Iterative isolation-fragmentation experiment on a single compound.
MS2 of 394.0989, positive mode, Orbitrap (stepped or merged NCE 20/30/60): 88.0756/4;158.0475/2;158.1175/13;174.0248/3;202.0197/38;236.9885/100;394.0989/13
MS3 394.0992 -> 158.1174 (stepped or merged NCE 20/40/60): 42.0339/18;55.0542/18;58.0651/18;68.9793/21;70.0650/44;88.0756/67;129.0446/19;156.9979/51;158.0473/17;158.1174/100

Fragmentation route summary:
C18H21ClN3O3S+ -(C10H5ClN2OS)-> C8H16NO2+
adduct: [M+H]+
formula: C18H20ClN3O3S
smiles: C12(CCOC1)CN(C(=O)Nc1cccnc1-c1ccc(Cl)s1)CC(C)O2
